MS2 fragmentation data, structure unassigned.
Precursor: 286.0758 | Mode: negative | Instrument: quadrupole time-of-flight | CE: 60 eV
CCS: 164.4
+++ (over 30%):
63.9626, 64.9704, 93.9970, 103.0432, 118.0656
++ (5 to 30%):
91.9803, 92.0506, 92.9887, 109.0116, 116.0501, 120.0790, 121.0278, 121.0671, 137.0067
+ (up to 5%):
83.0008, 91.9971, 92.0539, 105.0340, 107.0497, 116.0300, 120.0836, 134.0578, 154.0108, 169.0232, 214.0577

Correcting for [M-H]-, the parent compound comes out at 286.0758 + 1.0073 = 287.0831 Da.
Note: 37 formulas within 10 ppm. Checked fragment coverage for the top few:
C12H17NO5S +1.2 ppm, 97%
C10H14FN5O2S -7.5 ppm, 98%
C11H18N3O2PS -9.3 ppm, 97%
C10H16F3NO3S +9.7 ppm, 80%
Rather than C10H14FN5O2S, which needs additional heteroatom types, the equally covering C12H17NO5S is selected (+1.2 ppm, RDBE 5).
Main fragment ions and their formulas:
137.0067 C7H5OS-, loss of C5H11NO4
121.0671 C8H9O-, loss of C4H7NO4S
109.0116 C6H5S-, loss of C6H11NO5
105.0340 C7H5O-, loss of C5H11NO4S
93.9970 CH4NO2S-, loss of C11H12O3
92.9887 CH3NO2S-, loss of C11H13O3
91.9803 CH2NO2S-, loss of C11H14O3
64.9704 HO2S-, loss of C12H15NO3
63.9626 O2S-, loss of C12H16NO3
The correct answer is 3-[N-methyl-4-(methoxymethyl)benzenesulfonamido]propanoic acid, C12H17NO5S, SMILES COCc1ccc(S(=O)(=O)N(C)CCC(=O)O)cc1.
